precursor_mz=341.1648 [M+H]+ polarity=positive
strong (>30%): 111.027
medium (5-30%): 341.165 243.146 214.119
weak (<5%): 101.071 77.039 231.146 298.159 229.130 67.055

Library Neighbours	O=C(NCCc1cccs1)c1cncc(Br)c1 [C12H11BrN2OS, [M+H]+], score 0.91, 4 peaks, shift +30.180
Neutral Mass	340.1569
Formula	C15H24N4O3S
Rdbe	6
Smiles	Cc1ccsc1CNC(=O)N1CCOC(CN(C)CC(N)=O)C1
Instrument	Bruker timsTOF Pro 2
Collision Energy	20/40/60 eV combined
Ccs	173.8
